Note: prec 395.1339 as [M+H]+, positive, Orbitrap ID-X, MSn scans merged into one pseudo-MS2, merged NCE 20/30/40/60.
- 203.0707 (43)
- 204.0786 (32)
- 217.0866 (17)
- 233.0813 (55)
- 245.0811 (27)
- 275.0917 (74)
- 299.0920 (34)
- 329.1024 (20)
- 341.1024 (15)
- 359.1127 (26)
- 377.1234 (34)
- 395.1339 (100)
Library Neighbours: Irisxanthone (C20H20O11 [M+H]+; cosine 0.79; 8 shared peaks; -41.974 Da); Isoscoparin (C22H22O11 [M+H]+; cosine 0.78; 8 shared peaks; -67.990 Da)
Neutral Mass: 394.1264
Formula: C19H22O9
Rdbe: 9
Np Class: Polyketides / Chromanes / Chromones
Groups: ketone, phenol, alcohol, benzene ring
Smiles: OC1C(CO)OC(c2c(O)cc(C)c3c(=O)cc(CC(C)=O)oc23)C(O)C1O
Name: Aloeresin B
Reported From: Aloe vera, Aloe ferox, Aloe arborescens, among others
